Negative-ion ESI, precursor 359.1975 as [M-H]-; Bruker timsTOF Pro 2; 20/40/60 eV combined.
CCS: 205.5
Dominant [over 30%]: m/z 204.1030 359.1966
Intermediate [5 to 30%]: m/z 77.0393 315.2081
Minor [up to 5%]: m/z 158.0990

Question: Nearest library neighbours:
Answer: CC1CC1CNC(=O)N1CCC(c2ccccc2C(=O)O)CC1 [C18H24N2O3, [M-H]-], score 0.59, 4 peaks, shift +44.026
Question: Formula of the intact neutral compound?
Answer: C20H28N2O4
Question: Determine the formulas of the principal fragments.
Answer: 315.2081 C19H27N2O2-, 204.1030 C12H14NO2-, 158.0990 C11H12N-, 77.0393 C6H5-
Question: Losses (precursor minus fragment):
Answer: CO2 (carbon dioxide) to 315.2081
Question: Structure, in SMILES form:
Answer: O=C(O)c1ccccc1C1CCN(C(=O)NCCOC2CCCC2)CC1
